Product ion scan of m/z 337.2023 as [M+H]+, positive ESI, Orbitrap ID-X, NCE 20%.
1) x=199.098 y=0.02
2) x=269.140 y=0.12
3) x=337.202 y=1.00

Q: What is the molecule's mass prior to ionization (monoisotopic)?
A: 336.1950
Q: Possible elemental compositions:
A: C20H24N4O (0.0 ppm), C19H28O5 (+4.0 ppm), C13H21FN10 (+4.6 ppm), C18H29N2O2P (-4.9 ppm); 14 CHNOPSFCl formulas within 5 ppm
Q: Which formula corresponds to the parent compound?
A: C20H24N4O
Q: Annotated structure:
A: CCCc1nc(-c2cc3ccc(C)cc3nc2NC2CCCC2)no1
